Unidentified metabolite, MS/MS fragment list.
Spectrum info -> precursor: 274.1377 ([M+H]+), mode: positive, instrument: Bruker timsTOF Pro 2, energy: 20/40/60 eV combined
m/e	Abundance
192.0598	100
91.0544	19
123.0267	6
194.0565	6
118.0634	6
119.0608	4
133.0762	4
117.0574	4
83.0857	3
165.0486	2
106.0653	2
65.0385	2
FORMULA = C15H19N3S
SMILES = Cc1ccccc1-n1cnnc1SCC1(C)CCC1
